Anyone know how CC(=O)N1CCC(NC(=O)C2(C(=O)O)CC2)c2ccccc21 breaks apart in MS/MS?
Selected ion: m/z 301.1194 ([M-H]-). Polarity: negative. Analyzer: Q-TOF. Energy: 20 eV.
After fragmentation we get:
big peaks [above 30% of base peak]: 172.0769 [C11H10NO-] 301.1195 [C16H17N2O4-] 198.0925 [C13H12NO-] 257.1296 [C15H17N2O2-]
mid-size peaks [5-30%]: 84.0460 [C4H6NO-] 215.1186 [C13H15N2O-] 170.0613 [C11H8NO-] 128.0505 [C9H6N-] 130.0662 [C9H8N-]
CCS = 176.9
